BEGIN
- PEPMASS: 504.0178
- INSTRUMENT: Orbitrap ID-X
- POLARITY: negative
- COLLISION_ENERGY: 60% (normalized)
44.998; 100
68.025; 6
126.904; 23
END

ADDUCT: [M+HCOO]-
FORMULA: C18H14IN5O2
SMILES: COc1cc(C=Nn2cnnc2)cc(I)c1OCc1ccccc1C#N
